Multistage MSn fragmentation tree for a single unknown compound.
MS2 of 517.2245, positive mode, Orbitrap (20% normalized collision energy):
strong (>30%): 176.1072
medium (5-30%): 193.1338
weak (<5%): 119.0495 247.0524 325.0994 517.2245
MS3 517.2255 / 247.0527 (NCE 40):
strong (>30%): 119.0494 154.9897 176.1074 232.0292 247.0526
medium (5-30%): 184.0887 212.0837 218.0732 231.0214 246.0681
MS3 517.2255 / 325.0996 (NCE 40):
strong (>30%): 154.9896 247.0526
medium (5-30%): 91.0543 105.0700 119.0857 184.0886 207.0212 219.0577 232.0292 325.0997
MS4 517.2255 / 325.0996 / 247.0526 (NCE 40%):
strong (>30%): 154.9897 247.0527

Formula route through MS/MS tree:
C31H34ClN2O3+, minus C17H22N2O gives C14H12ClO2+
C31H34ClN2O3+, minus C11H16N2O gives C20H18ClO2+, minus C6H6 gives C14H12ClO2+
Q: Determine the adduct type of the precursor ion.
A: [M+H]+
Q: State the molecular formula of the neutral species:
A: C31H33ClN2O3
Q: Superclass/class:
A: Homoisoflavonoids / Homoisoflavones
Q: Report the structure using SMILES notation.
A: Cc1ccc(C(=O)N(CCCN)C(c2oc3cc(Cl)ccc3c(=O)c2Cc2ccccc2)C(C)C)cc1
